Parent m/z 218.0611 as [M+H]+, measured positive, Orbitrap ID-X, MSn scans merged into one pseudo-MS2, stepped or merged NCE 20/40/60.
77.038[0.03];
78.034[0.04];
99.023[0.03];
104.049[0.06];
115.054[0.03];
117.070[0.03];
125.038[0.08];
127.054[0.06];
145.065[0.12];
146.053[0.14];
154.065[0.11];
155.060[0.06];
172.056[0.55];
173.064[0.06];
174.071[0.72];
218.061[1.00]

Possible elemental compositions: C12H8FNO2 (-0.4 ppm), C4H10ClF2N5O (-1.7 ppm), C7H9ClFN5 (+3.6 ppm), C6H14Cl2FN3 (-4.9 ppm), C15H7NO (+4.9 ppm); 7 CHNOPSFCl formulas within 5 ppm
Molecular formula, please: C12H8FNO2
Q: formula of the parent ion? C12H9FNO2+
Notable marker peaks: 77.038 = phenyl
DBE: 9
Best-matching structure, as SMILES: c1cc(-c2ccncc2)c(F)cc1C(=O)O
